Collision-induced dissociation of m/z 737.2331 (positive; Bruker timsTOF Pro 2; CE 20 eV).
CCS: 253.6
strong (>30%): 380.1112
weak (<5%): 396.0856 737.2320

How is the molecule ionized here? [2M+Na]+. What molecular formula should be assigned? C19H19NO6. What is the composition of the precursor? C38H38N2NaO12+.
